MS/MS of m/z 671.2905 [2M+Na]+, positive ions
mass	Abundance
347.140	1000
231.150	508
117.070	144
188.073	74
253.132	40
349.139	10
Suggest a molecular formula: C16H24N2O3S. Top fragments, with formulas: 347.140 C16H24N2NaO3S+; 253.132 C14H18N2NaO+; 117.070 C9H9+. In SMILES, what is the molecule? CCS(=O)(=O)CC(C)N(C)C(=O)NC1CC1c1ccccc1. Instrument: Bruker timsTOF Pro 2. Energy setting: 60 eV. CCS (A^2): 242.5.
